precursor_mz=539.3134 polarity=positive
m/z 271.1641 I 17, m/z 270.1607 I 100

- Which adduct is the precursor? [2M+H]+
- Which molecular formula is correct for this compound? C16H19N3O
- Instrument: Bruker timsTOF Pro 2
- Collision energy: 20 eV
- Collision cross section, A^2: 269.6
